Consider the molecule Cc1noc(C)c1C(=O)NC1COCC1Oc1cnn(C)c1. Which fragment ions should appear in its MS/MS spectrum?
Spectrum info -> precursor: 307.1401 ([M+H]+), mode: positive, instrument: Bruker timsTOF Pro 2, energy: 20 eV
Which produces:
large [30-100%]: 124.040 [C6H6NO2+]	307.141 [C14H19N4O4+]
medium [5-30%]: 167.082 [C8H11N2O2+]	82.028 [C4H4NO+]	289.129 [C14H17N4O3+]	149.071 [C8H9N2O+]
small [0-5%]: 141.066 [C6H9N2O2+]	111.055 [C5H7N2O+]	112.076	139.087 [C7H11N2O+]
